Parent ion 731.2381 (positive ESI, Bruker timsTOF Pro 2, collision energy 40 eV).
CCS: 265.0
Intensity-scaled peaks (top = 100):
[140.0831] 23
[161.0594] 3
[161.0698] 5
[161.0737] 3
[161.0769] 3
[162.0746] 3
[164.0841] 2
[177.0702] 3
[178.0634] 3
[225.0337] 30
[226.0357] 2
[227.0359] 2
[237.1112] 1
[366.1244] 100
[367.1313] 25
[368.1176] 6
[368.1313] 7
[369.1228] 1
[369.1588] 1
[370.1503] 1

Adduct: [2M+H]+
Formula: C15H19N5O4S
Fragments: 161.0698 C9H9N2O+, 140.0831 C6H10N3O+
Smiles: Cn1c(=O)n(C)c2cc(S(=O)(=O)N3CCN4C(=O)NCC4C3)ccc21
